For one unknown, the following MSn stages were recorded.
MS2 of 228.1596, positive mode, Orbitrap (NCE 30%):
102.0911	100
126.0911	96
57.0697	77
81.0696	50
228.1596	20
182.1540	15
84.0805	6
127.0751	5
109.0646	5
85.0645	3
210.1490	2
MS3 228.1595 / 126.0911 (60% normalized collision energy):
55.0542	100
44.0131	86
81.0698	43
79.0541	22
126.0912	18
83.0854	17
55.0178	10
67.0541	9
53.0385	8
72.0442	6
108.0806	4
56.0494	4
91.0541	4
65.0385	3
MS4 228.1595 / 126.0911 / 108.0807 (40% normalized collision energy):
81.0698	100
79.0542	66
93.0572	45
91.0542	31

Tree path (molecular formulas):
C12H22NO3+, minus C5H10O2 gives C7H12NO+, minus H2O gives C7H10N+
{"adduct": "[M+H]+", "formula": "C12H21NO3", "smiles": "CC(C)(C)C(=O)NC1CCC(C(=O)O)CC1"}
